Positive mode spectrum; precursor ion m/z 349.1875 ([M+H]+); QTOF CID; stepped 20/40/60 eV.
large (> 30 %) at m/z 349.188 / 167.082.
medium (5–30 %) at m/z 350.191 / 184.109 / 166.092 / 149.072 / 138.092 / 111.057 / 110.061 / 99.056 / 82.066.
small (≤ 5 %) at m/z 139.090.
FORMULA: C17H24N4O4
FRAGMENTS: 184.109 C8H14N3O2+; 167.082 C8H11N2O2+; 149.072 C8H9N2O+; 138.092 C8H12NO+; 111.057 C5H7N2O+; 110.061 C6H8NO+; 99.056 C4H7N2O+; 82.066 C5H8N+
SMILES: CCc1noc(CC)c1CC(=O)NC1COCC1Oc1cnn(C)c1
